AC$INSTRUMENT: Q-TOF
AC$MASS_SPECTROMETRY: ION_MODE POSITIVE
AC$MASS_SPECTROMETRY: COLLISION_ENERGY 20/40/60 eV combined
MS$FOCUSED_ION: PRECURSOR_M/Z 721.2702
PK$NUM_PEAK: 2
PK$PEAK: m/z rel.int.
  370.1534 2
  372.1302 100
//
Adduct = [2M+Na]+
Formula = C18H18F3N3O
Precursor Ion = C36H36F6N6NaO2+
